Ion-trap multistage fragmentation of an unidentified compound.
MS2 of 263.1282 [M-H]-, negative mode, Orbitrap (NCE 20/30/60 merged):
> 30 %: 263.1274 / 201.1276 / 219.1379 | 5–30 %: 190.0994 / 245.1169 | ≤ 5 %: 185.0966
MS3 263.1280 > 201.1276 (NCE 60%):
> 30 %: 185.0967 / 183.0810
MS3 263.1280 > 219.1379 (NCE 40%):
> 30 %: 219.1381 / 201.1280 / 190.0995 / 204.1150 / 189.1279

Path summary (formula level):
C15H19O4- -(CH2O3)-> C14H17O-
C15H19O4- -(CO2)-> C14H19O2-
1. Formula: C15H20O4
2. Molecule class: Lipids and lipid-like molecules > Prenol lipids > Terpene lactones
3. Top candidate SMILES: C12C(C)=CCC(O)C1(C)CC(O)C1C(=C)C(=O)OC12
4. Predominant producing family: Asteraceae
